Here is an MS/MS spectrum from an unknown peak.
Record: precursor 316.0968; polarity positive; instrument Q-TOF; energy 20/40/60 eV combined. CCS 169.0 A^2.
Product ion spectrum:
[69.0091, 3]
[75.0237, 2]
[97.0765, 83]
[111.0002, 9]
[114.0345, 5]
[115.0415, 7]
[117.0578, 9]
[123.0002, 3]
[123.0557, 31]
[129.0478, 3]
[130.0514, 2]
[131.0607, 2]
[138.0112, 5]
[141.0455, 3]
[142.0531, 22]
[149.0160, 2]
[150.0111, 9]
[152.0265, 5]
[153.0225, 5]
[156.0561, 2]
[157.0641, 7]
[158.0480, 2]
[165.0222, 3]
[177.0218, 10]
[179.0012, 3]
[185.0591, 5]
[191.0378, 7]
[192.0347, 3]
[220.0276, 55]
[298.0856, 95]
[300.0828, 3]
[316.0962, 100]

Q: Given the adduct [M+H]+, what is the neutral mass? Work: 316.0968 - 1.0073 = 315.0895 Da.
formula_candidates=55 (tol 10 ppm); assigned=C15H14ClN5O; error=+2.7 ppm; rdbe=11
Sub-formulas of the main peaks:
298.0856 C15H13ClN5+, loss of water (H2O)
220.0276 C10H7ClN3O+, loss of C5H8N2
177.0218 C9H6ClN2+, loss of C6H9N3O
142.0531 C9H6N2+, loss of C6H9ClN3O
123.0557 C6H7N2O+, loss of C9H8ClN3
111.0002 C6H4Cl+, loss of C9H11N5O
97.0765 C5H9N2+, loss of C10H6ClN3O
Substructures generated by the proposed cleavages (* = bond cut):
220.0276 *C(=O)Nc1ccn(-c2ccccc2Cl)n1
177.0218 *c1ccn(-c2ccccc2Cl)n1
142.0531 *c1ccn(-c2ccccc2*)n1
123.0557 *C(=O)c1cc(C)nn1C
The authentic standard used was N-[1-(2-chlorophenyl)-1H-pyrazol-3-yl]-1,3-dimethyl-1H-pyrazole-5-carboxamide, C15H14ClN5O, SMILES c1(-n2ccc(NC(=O)c3cc(C)nn3C)n2)ccccc1Cl.
Heads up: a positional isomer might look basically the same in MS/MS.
